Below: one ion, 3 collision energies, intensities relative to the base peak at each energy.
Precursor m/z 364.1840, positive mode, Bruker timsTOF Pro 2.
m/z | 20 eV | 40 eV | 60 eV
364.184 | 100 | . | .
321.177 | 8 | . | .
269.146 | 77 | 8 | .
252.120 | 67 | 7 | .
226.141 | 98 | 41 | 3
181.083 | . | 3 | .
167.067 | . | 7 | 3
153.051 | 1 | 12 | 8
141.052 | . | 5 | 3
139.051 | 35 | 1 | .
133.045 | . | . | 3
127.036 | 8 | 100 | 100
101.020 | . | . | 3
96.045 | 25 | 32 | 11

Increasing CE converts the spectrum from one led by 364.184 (C19H24F2N3O2+) to one led by 127.036 (C7H5F2+).
State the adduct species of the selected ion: [M+H]+
Peak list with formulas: 269.146 C14H19F2N2O+; 252.120 C14H16F2NO+; 226.141 C13H18F2N+; 153.051 C9H7F2+; 139.051 C6H7N2O2+; 127.036 C7H5F2+; 96.045 C5H6NO+
Which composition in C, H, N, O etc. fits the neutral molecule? C19H23F2N3O2
Give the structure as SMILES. Cc1ocnc1CNC(=O)N1CCC(CCc2ccc(F)cc2F)CC1
Molecule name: 4-[2-(2,4-difluorophenyl)ethyl]-N-[(5-methyl-1,3-oxazol-4-yl)methyl]piperidine-1-carboxamide
